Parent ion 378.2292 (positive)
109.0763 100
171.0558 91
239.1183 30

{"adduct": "[M+H]+", "candidate_formulas": "C22H27N5O (+1.0 ppm), C18H32FNO6 (+1.5 ppm), C15H32N5O4P (+7.2 ppm), C16H31F4NO4 (+8.0 ppm); 32 CHNOPSFCl formulas within 10 ppm", "formula": "C22H27N5O", "precursor_ion": "C22H28N5O+", "fragments": "239.1183 C15H15N2O+, 171.0558 C10H7N2O+, 109.0763 C6H9N2+", "smiles": "Cc1c(CN(C)C(=O)c2cnn(C3CCCC3)c2-c2ccccc2)cnn1C", "instrument": "Bruker timsTOF Pro 2", "collision_energy": "40 eV", "ccs": "197.9"}
